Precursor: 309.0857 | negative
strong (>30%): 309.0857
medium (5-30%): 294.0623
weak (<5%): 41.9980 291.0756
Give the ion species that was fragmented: [M-H]-. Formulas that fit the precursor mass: C15H13F3N2O2 (+0.2 ppm), C8H13F3N8S (-2.0 ppm), C13H24ClO2PS (+2.1 ppm), C10H16F6N2S (-2.8 ppm), C11H23N2O2PS2 (-2.8 ppm); 31 CHNOPSFCl formulas within 5 ppm. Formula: C15H13F3N2O2. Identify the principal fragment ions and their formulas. 294.0623 C14H9F3N2O2-. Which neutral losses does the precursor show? CH3 (a methyl radical) to 294.0623. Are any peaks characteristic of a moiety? 41.9980 = cyanate. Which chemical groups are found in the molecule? amide, methoxy, aniline nitrogen, benzene ring, trifluoromethyl. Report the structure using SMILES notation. COc1ccc(Nc2cccc(C(F)(F)F)c2)c(C(N)=O)c1. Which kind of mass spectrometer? Orbitrap ID-X. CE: NCE 20.
